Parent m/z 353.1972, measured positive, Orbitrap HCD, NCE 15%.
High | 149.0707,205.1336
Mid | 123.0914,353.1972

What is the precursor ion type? [M+H]+
Which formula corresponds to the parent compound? C20H24N4O2
Q: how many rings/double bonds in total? 11
Resolved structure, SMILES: C(c1ccccc1)N1CCCC(NC(=O)NC(C)c2ccccn2)C1=O
